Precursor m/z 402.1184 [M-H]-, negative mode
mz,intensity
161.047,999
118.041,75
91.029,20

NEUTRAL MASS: 403.1256
FORMULA: C19H16F3N5O2
FRAGMENTS: 161.047 C7H5N4O-, 118.041 C6H4N3-
NAME: N7-{1-[3-(trifluoromethyl)phenyl]cyclobutyl}pyrazolo[1,5-a]pyrimidine-3,7-dicarboxamide
SMILES: NC(=O)c1cnn2c(C(=O)NC3(c4cccc(C(F)(F)F)c4)CCC3)ccnc12
INSTRUMENT: Bruker timsTOF Pro 2
COLLISION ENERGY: 40 eV
CCS: 203.3
